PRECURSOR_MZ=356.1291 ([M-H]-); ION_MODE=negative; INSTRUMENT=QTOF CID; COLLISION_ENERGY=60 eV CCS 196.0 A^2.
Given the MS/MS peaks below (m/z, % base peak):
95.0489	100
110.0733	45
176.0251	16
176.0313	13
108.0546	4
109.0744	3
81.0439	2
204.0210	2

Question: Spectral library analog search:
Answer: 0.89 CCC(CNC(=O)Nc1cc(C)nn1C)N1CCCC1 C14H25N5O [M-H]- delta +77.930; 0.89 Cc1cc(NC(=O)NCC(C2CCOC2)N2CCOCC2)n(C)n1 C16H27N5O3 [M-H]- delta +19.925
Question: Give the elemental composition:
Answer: C18H20ClN5O
Question: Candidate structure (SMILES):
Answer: c1(-n2nc(C)c(CC(=O)Nc3cc(C)nn3C)c2C)ccc(Cl)cc1
